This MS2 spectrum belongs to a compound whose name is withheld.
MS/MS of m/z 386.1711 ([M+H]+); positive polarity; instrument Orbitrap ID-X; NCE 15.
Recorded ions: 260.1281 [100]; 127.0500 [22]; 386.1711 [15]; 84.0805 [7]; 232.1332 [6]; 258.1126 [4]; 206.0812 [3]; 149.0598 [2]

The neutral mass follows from [M+H]+ as 386.1711 - 1.0073 = 385.1638 Da.
Candidates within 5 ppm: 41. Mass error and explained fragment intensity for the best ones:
C20H23N3O5 +0.1 ppm, 100%
C18H25F2N3O2S +0.7 ppm, 100%
C14H24N7O4P +2.8 ppm, 100%
C13H20FN9O4 +4.1 ppm, 100%
Fragment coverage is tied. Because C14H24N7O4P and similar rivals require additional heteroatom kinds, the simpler C20H23N3O5 is chosen (+0.1 ppm; RDBE 11).
Proposed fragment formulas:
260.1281 C15H18NO3+, loss of C5H6N2O2
258.1126 C15H16NO3+, loss of C5H8N2O2
232.1332 C14H18NO2+, loss of C6H6N2O3
127.0500 C5H7N2O2+, loss of C15H17NO3
84.0805 C5H10N+, loss of C15H14N2O5; tetrahydropyridinium (piperidine type)
Proposed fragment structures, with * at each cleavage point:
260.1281 *C1CCN(C(=O)C2Oc3ccccc3OC2C)CC1
258.1126 *C1CCN(C(=O)C2Oc3ccccc3OC2C)CC1
127.0500 *Oc1ncc(OC)cn1
84.0805 *C1CCN(*)CC1
ID: COc1cnc(OC2CCN(C(=O)C3Oc4ccccc4OC3C)CC2)nc1  FORMULA: C20H23N3O5
